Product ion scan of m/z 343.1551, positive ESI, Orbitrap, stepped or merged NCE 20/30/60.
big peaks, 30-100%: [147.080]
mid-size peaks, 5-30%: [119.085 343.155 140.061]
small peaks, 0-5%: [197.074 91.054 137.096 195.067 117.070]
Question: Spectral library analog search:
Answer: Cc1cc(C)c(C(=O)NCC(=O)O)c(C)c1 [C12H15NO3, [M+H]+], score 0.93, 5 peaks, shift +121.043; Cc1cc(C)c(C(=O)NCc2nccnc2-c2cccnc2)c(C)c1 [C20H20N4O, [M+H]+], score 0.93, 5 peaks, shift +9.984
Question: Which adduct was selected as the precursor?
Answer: [M+H]+
Question: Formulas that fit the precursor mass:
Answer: C12H24ClFN4O4 (+2.4 ppm), C16H18F4N4 (+3.1 ppm), C18H19FN4O2 (-4.0 ppm), C10H20F2N6O5 (+4.4 ppm); 28 CHNOPSFCl formulas within 5 ppm
Question: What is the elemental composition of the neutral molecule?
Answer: C18H19FN4O2
Question: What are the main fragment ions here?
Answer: 147.080 C10H11O+; 140.061 C6H7FN3+; 119.085 C9H11+
Question: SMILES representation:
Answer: Cc1cc(C)c(C(=O)N2CCN(c3ncc(F)cn3)C(=O)C2)c(C)c1
Question: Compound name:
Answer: 1-(5-Fluoropyrimidin-2-yl)-4-(2,4,6-trimethylbenzoyl)piperazin-2-one
